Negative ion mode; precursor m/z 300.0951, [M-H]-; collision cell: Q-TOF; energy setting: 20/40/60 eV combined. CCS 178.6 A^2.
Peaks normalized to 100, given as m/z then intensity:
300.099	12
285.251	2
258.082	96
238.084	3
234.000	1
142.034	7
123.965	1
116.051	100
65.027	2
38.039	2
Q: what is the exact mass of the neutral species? 301.1027. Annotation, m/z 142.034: C6H4F2N2-. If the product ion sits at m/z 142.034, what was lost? C10H8NO. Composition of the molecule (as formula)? C16H13F2N3O. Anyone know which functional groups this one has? amide; aniline nitrogen; nitrile; benzene ring; aryl fluoride. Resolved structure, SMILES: CC(=O)Nc1cc(F)c(F)cc1NCc1ccc(C#N)cc1.
